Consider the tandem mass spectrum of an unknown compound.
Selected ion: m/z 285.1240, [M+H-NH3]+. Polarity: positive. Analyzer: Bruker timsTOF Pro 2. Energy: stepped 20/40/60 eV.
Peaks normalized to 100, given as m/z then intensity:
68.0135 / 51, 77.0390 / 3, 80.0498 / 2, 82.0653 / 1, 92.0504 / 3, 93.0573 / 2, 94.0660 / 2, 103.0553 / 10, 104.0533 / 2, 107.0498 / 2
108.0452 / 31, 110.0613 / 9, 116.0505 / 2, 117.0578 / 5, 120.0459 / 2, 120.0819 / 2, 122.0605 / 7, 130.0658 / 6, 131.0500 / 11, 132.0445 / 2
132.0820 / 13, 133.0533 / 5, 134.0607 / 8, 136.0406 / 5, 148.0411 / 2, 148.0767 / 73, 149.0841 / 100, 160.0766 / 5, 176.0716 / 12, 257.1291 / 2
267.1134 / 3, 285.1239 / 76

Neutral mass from [M+H-NH3]+: 285.1240 + 16.0193 = 301.1433 Da.
Candidates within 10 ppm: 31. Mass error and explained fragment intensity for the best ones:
C9H19N9OS -0.2 ppm, 100%
C13H20FN3O4 -1.7 ppm, 99%
C16H19N3O3 +2.1 ppm, 99%
C11H20ClN7O +4.9 ppm, 99%
C10H20N7O2P +5.5 ppm, 99%
Equal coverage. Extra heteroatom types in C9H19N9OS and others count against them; C16H19N3O3 stands (+2.1 ppm, RDBE 9).
Key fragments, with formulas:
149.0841 C9H11NO+, loss of C7H6NO2
148.0767 C9H10NO+, loss of C7H7NO2
132.0820 C9H10N+, loss of C7H7NO3
108.0452 C6H6NO+, loss of C10H11NO2
68.0135 C3H2NO+, loss of C13H15NO2
The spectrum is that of 1-[3-(2-aminopropan-2-yl)-1,2-oxazole-5-carbonyl]-1,2,3,4-tetrahydroquinolin-8-ol, C16H19N3O3, SMILES CC(C)(N)c1cc(C(=O)N2CCCc3cccc(O)c32)on1.
